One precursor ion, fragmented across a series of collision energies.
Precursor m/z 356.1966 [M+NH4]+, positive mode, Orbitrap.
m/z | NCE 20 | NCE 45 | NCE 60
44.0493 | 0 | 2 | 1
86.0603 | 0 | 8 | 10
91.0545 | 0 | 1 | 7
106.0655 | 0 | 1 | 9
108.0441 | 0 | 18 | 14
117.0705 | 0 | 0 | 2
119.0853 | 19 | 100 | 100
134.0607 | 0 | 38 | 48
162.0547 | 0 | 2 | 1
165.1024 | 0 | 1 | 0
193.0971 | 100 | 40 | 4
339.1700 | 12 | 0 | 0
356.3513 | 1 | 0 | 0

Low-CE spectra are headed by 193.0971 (C10H13N2O2+); high-CE spectra are headed by 119.0853 (C9H11+).
Question: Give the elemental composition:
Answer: C20H22N2O3
Question: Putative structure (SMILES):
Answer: CNC(=O)C1CN(C(=O)Cc2cc(C)ccc2C)c2ccccc2O1
